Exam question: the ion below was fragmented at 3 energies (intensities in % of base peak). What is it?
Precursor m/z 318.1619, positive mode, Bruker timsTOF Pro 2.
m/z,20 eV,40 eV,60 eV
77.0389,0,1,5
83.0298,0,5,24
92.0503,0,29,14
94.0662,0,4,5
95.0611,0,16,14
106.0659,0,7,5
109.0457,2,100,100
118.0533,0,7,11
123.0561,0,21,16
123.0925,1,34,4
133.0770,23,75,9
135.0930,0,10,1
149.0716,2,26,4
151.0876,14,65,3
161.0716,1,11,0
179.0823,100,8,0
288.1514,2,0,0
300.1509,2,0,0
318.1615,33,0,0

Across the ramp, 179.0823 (C9H11N2O2+) is the base peak at the low end and 109.0457 (C7H6F+) at the high end.
Question: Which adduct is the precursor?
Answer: [M+H]+
Question: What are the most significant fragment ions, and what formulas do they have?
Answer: 179.0823 C9H11N2O2+, 109.0457 C7H6F+
Question: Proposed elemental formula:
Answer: C17H20FN3O2
Question: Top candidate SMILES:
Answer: CN(Cc1cccc(F)c1)C(=O)c1cn(C)nc1C1CCOC1
